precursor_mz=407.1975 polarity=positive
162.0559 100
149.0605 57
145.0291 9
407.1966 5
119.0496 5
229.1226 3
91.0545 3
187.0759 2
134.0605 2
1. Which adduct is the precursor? [M+H]+
2. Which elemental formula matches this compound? C24H26N2O4
3. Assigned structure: NC(=O)Cc1ccc(C(=O)N2Cc3cc4c(cc3C3(CCCC3)C2)OCCO4)cc1
4. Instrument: Bruker timsTOF Pro 2
5. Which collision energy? 40 eV
6. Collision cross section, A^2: 205.1
